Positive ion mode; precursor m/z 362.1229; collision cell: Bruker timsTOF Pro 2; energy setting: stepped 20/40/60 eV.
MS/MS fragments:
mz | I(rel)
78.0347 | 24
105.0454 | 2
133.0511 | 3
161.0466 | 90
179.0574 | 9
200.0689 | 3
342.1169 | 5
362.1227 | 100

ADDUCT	[M+H]+
FORMULA	C17H14F3N5O
SMILES	Cn1nnc2c(C(=O)N3CCCc4c3cccc4C(F)(F)F)ccnc21
